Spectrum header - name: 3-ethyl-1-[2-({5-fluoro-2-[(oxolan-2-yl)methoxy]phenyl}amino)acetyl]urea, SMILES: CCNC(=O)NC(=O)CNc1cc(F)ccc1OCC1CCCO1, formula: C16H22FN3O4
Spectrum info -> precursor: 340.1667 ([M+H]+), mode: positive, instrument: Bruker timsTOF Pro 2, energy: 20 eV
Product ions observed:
strong (>30%): 85.0649 [C5H9O+] 295.1083 [C14H16FN2O4+]
medium (5-30%): 67.0544 [C5H7+] 129.0668 [C5H9N2O2+] 140.0513 [C7H7FNO+] 211.0517 [C9H8FN2O3+] 224.1086 [C12H15FNO2+] 269.1290
CCS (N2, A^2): 180.4
